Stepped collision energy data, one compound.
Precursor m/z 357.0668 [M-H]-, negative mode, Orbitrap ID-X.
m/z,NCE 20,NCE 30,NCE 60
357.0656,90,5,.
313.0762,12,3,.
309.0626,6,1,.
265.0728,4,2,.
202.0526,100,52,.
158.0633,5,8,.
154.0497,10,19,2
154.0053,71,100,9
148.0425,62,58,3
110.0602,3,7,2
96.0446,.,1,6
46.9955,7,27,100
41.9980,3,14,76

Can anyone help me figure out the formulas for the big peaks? 313.0762 C14H18ClN2O2S-; 154.0497 C7H8NO3-; 148.0425 C5H10NO2S-; 46.9955 CH3S-; 41.9980 CNO-. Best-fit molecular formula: C15H19ClN2O4S. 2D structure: C(CSC)C(NC(=O)CCNC(=O)c1ccc(Cl)cc1)C(=O)O.
